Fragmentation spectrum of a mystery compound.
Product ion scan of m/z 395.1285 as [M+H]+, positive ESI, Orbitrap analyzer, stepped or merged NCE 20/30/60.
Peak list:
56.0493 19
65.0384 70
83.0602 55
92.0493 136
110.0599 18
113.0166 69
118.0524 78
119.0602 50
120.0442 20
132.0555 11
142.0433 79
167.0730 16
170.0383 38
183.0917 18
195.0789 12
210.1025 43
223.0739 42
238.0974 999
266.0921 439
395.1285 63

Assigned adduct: [M+H]+. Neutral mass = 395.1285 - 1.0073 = 394.1212 Da.
Accurate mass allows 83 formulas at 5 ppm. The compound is C19H18N6O2S (+0.1 ppm, 14 rings plus double bonds).
Proposed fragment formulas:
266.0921 C15H12N3O2+, loss of C4H7N3S
238.0974 C14H12N3O+, loss of C5H7N3OS
210.1025 C13H12N3+, loss of C6H7N3O2S
142.0433 C5H8N3S+, loss of C14H11N3O2
113.0166 C4H5N2S+, loss of C15H14N4O2
Final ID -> CCc1nnc(NC(=O)COc2ccc(C)cc2-n2nc3ccccc3n2)s1 | C19H18N6O2S
